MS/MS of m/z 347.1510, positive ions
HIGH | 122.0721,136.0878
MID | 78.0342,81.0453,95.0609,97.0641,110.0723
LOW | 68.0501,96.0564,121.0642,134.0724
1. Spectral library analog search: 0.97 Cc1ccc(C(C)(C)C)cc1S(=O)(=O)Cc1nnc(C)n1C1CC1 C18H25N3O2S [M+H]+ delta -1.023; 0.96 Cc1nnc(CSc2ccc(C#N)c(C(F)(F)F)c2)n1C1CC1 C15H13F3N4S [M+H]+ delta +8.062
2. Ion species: [M+H]+
3. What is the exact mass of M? 346.1430
4. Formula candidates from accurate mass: C14H24Cl2N6 (-0.7 ppm), C20H18N4O2 (+2.2 ppm), C13H23FN6S2 (+8.0 ppm); 73 CHNOPSFCl formulas within 10 ppm
5. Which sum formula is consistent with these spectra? C20H18N4O2
6. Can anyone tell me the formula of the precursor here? C20H19N4O2+
7. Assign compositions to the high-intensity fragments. 136.0878 C7H10N3+, 122.0721 C6H8N3+, 110.0723 C5H8N3+, 97.0641 C6H9O+, 96.0564 C4H6N3+, 81.0453 C4H5N2+
8. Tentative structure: C1CC1n1c(C)nnc1COc1ccc(Oc2ccc(C#N)cc2)cc1
9. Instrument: Bruker timsTOF Pro 2
10. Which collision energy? 60 eV
11. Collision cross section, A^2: 198.1
